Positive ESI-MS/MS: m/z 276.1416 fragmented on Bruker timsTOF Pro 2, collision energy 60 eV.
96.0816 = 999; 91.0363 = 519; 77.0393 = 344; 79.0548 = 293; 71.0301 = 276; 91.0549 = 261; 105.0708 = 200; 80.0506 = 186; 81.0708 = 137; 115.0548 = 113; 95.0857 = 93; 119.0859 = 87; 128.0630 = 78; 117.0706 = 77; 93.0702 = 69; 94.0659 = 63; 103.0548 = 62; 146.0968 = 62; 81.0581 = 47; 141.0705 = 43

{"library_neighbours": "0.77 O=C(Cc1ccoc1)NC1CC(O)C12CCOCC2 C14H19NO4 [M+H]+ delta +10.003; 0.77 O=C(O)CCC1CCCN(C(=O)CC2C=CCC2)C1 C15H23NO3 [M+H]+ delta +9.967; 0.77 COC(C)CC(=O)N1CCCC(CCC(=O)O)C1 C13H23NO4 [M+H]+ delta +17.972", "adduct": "[M+H]+", "candidate_formulas": "C13H19F2NO3 (+3.7 ppm), C11H16F3N5 (-5.3 ppm), C8H20ClF2N5O (+6.8 ppm), C7H20F2N5O2P (+7.5 ppm), C12H21NO6 (-9.3 ppm); 15 CHNOPSFCl formulas within 10 ppm", "formula": "C13H19F2NO3", "precursor_ion": "C13H20F2NO3+", "fragments": "96.0816 C6H10N+; 91.0363 C4H5F2+; 71.0301 C4H4F+", "name": "3-[1-(2,2-difluoro-1-methylcyclopropanecarbonyl)piperidin-3-yl]propanoic acid", "smiles": "CC1(C(=O)N2CCCC(CCC(=O)O)C2)CC1(F)F"}
